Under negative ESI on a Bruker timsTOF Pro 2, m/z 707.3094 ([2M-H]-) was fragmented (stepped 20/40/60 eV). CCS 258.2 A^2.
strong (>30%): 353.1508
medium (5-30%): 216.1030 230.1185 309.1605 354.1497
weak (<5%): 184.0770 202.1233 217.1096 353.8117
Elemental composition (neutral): C20H22N2O4. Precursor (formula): C40H43N4O8-. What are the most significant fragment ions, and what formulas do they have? 353.1508 C20H21N2O4-; 230.1185 C14H16NO2-; 216.1030 C13H14NO2-. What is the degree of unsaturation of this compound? 11. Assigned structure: O=C(NC1(C(=O)O)CCCCC1)c1cccc(OCc2cccnc2)c1.
